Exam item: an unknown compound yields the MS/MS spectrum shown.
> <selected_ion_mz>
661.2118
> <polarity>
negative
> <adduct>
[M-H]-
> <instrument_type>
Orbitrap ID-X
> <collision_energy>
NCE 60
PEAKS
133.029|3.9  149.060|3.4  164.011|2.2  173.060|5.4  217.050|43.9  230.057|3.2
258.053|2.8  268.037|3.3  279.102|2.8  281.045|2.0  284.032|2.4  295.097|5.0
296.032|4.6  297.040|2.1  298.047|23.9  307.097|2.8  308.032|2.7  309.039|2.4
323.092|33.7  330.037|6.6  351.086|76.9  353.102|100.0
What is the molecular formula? C32H38O15. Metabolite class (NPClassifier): Shikimates and Phenylpropanoids > Flavonoids > Flavonols. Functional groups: phenol, alcohol, glycoside, benzene ring, prenyl. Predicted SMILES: CC(C)=CCc1c(OC2OC(CO)C(O)C(O)C2O)cc(O)c2c(=O)c(OC3OC(C)C(O)C(O)C3O)c(-c3ccc(O)cc3)oc12. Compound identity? Epimedoside A. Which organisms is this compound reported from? Epimedium diphyllum, Vancouveria hexandra, among others.
